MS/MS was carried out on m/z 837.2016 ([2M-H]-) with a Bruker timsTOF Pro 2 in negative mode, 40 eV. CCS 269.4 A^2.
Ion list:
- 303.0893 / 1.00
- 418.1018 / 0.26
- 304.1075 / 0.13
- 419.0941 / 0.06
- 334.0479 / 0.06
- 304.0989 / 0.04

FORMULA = C21H17N5O3S
